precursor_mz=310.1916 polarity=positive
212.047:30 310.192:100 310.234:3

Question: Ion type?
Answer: [M+H]+
Question: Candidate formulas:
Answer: C19H23N3O (+0.7 ppm), C9H21F2N9O (+2.0 ppm), C11H27N5O3S (+2.8 ppm), C17H28NO2P (-4.7 ppm), C14H23F4N3 (+4.9 ppm); 7 CHNOPSFCl formulas within 5 ppm
Question: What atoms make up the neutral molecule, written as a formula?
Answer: C19H23N3O
Question: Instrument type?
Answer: Orbitrap ID-X
Question: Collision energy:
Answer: 20% (normalized)
